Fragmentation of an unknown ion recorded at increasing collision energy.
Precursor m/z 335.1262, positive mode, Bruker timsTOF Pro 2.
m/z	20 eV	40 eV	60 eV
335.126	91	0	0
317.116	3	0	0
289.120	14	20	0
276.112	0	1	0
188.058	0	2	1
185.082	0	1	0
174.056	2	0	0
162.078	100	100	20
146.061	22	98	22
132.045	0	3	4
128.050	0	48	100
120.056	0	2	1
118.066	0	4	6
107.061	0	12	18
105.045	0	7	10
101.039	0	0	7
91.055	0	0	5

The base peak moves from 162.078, C7H8N5+, at the lowest energy to 128.050, C9H6N+, at the highest.
Q: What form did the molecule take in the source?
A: [M+H]+
Q: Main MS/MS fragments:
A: 289.120 C16H13N6+; 162.078 C7H8N5+; 146.061 C9H8NO+; 128.050 C9H6N+
Q: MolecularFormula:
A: C17H14N6O2
Q: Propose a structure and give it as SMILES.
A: O=C1CC(C(=O)Nc2nnc(-c3ccccn3)[nH]2)c2ccccc2N1
